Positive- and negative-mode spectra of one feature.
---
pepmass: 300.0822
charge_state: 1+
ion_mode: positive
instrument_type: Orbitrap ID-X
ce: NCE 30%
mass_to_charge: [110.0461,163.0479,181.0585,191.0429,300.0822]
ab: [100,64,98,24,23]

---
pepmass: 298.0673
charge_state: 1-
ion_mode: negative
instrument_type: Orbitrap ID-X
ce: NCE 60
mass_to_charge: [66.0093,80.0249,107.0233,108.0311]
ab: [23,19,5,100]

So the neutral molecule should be 299.0749 from 300.0822 as [M+H]+, 299.0746 from 298.0673 as [M-H]-.
1. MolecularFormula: C10H8F3N7O
2. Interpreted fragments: from the [M-H]- precursor, 108.0311 C3H2N5-, 107.0233 C3HN5-, 66.0093 C2N3-
3. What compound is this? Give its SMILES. FC(F)(F)Cn1ccc(Cc2nc(-c3ncn[nH]3)no2)n1
